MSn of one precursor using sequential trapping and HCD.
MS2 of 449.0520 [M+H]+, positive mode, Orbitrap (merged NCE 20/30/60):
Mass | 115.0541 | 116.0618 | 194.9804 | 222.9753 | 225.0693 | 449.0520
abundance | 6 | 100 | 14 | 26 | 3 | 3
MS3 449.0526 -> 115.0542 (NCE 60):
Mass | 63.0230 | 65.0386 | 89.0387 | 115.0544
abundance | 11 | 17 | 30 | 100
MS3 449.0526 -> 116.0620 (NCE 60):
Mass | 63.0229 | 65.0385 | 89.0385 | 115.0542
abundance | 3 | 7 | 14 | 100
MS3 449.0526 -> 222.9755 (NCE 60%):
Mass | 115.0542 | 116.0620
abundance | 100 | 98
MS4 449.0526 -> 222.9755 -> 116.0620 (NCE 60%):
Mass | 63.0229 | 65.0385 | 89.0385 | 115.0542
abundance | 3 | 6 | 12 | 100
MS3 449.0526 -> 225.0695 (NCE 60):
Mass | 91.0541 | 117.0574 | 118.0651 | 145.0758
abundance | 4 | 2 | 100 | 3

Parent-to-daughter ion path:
C20H22BrN2O3S+ -(C11H15BrN2O3S)-> C9H7+
C20H22BrN2O3S+ -(C11H14BrN2O3S)-> C9H8+
C20H22BrN2O3S+ -(C10H14N2O2S)-> C10H8BrO+ -(CBrO)-> C9H8+
C20H22BrN2O3S+ -(C10H9BrO)-> C10H13N2O2S+
formula	C20H21BrN2O3S
smiles	CS(=O)(=O)N1CCN(C(=O)C2(c3cccc(Br)c3)CC2)Cc2ccccc21
name	4-[1-(3-bromophenyl)cyclopropanecarbonyl]-1-methanesulfonyl-2,3,4,5-tetrahydro-1H-1,4-benzodiazepine
